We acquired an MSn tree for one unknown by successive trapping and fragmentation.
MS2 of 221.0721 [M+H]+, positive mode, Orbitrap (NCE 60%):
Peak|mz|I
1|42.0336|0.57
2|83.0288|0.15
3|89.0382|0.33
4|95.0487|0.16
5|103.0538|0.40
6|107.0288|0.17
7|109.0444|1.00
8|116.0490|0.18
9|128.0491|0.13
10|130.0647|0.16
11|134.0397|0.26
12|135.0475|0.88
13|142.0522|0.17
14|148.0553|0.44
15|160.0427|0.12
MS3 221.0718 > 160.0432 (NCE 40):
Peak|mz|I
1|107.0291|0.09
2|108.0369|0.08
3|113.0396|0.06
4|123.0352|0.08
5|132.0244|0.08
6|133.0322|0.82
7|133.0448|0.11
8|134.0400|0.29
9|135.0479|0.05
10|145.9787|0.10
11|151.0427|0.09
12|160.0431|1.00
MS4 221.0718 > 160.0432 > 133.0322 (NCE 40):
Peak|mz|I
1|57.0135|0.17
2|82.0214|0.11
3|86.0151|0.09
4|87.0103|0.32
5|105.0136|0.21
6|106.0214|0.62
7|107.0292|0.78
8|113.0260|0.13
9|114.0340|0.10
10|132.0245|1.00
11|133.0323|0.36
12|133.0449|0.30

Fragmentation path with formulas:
C11H10FN2O2+ -(C2H5O2)-> C9H5FN2+ -(CHN)-> C8H4FN+
Formula	C11H9FN2O2
Smiles	OC(=O)c1cc(-c2cnn(C)c2)ccc1F
Name	2-fluoro-5-(1-methyl-1H-pyrazol-4-yl)benzoic acid
